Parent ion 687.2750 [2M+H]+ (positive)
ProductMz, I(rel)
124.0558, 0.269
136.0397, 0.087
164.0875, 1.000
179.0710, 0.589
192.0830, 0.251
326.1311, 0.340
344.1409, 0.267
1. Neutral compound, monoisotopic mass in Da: 343.1332
2. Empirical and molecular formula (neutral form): C18H18FN3O3
3. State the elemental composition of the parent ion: C36H37F2N6O6+
4. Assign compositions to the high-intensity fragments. 344.1409 C18H19FN3O3+; 164.0875 C10H11FN+; 136.0397 C7H6NO2+; 124.0558 C7H7FN+
5. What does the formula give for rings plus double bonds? 11
6. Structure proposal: Cn1ccc(C(=O)NC2CCCN(c3ccccc3F)C2=O)cc1=O
7. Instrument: Bruker timsTOF Pro 2
8. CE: 60 eV
9. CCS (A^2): 242.2
